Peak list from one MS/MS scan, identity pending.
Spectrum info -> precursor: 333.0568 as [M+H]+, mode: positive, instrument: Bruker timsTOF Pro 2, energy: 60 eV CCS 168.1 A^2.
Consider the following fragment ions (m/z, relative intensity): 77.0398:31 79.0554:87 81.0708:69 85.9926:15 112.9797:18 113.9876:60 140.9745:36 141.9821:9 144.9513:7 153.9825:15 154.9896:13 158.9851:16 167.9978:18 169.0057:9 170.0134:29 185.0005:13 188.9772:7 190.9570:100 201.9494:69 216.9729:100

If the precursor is [M+H]+, then M = 333.0568 - 1.0073 = 332.0495 Da.
Of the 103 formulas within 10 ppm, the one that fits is C14H17ClO5S (+3.0 ppm, RDBE 6).
Interpreting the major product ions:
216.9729 C8H6ClO3S+, loss of C6H12O2
201.9494 C7H3ClO3S+, loss of C7H15O2
190.9570 C6H4ClO3S+, loss of C8H14O2
170.0134 C8H7ClO2+, loss of C6H11O3S
140.9745 C6H2ClO2+, loss of C8H16O3S
113.9876 C5H3ClO+, loss of C9H15O4S
81.0708 C6H9+, loss of C8H9ClO5S
79.0554 C6H7+, loss of C8H11ClO5S
77.0398 C6H5+, loss of C8H13ClO5S; phenyl
Portions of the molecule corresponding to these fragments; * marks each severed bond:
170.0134 *c1cc2c(cc1Cl)OCCO2
What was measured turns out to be O=S(=O)(CCC1CCCO1)c1cc2c(cc1Cl)OCCO2, i.e. C14H17ClO5S.
